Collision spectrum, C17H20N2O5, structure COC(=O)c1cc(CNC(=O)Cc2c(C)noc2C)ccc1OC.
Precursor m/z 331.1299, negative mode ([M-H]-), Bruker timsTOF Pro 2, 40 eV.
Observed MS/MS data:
|Product m/z|Height [%]|
|:---|:---|
|176.0351|100|
|69.0352|43|
|110.0610|29|
|92.0506|24|
|165.0556|11|
|83.0497|10|
|108.0478|10|
|331.1321|10|
|148.0518|9|
|230.0710|8|
Collision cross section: 183.6
